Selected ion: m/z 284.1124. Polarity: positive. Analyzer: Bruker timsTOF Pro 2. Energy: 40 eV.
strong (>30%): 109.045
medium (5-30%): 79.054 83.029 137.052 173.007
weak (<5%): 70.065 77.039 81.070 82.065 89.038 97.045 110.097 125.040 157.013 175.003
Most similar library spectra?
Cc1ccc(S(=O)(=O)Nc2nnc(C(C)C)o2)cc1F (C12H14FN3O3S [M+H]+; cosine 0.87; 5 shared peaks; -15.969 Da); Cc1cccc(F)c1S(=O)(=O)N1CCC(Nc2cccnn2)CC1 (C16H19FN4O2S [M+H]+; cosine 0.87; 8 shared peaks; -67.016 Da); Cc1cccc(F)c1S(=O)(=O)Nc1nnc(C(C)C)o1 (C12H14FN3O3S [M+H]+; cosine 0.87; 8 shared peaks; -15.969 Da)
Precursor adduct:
[M+H-H2O]+
Formulas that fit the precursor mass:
C14H20FNO3S (+3.0 ppm), C12H20ClN5S (+9.6 ppm), C11H16FN5O4 (-9.8 ppm); 34 CHNOPSFCl formulas within 10 ppm
Top-ranked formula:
C14H20FNO3S
Diagnostic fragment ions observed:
109.045 = fluorobenzyl, 77.039 = phenyl
SMILES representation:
Cc1ccc(F)c(S(=O)(=O)N(C)CC2(O)CCCC2)c1
Assigned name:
2-fluoro-N-[(1-hydroxycyclopentyl)methyl]-N,5-dimethylbenzene-1-sulfonamide
